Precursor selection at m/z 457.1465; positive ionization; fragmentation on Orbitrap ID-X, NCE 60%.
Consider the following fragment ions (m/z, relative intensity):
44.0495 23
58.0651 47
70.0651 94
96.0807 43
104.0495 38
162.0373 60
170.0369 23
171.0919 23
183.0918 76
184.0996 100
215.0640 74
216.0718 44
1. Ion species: [M+H]+
2. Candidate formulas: C11H30FN6O6PS2 (+0.5 ppm), C23H25ClN4O2S (+1.2 ppm), C21H21F5N4S (-3.3 ppm), C19H25ClN4O7 (-4.3 ppm), C22H14F2N10 (+4.7 ppm); 165 CHNOPSFCl formulas within 5 ppm
3. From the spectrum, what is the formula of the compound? C23H25ClN4O2S
4. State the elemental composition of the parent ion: C23H26ClN4O2S+
5. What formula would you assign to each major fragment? 216.0718 C12H12N2S+, 215.0640 C12H11N2S+, 184.0996 C12H12N2+, 183.0918 C12H11N2+, 104.0495 C7H6N+, 96.0807 C6H10N+, 70.0651 C4H8N+, 58.0651 C3H8N+
6. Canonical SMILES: COc1ccc(NC(=O)CSC2=NC3(CCN(C)CC3)N=C2c2ccccc2)cc1Cl
